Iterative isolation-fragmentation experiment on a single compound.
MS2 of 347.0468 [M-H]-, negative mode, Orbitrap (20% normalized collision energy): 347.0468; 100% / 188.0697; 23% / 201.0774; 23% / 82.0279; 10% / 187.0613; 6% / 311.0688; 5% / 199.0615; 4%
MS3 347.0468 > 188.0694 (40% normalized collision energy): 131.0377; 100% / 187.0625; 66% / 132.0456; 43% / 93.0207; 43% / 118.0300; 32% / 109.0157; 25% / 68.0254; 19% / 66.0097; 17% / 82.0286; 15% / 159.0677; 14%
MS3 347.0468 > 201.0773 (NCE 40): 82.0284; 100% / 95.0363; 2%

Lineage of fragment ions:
C16H13Cl2N4O- -(C7H5Cl2)-> C9H8N4O-
C16H13Cl2N4O- -(C6H4Cl2)-> C10H9N4O-
1. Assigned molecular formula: C16H14Cl2N4O
2. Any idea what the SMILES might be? Clc1ccc(COc2cccc(CNc3ncn[nH]3)c2)c(Cl)c1
3. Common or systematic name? N-{3-[(2,4-dichlorobenzyl)oxy]benzyl}-1H-1,2,4-triazol-3-amine
